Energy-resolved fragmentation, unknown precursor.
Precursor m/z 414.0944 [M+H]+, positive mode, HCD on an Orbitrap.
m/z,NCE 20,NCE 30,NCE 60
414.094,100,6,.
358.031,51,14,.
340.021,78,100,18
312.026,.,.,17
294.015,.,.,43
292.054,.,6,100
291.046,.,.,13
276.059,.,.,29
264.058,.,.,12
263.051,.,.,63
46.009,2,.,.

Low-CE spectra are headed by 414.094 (C20H20N3O3S2+); high-CE spectra are headed by 292.054 (C16H10N3OS+).
Question: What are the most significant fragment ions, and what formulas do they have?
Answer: 358.031 C16H12N3O3S2+, 340.021 C16H10N3O2S2+, 312.026 C15H10N3OS2+, 294.015 C15H8N3S2+, 292.054 C16H10N3OS+, 276.059 C16H10N3S+, 264.058 C15H10N3S+
Question: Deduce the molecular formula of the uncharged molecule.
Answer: C20H19N3O3S2
Question: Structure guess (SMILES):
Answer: CC(C)(C)S(=O)(=O)c1cc2c(Nc3ccc4scnc4c3)ccnc2cc1O
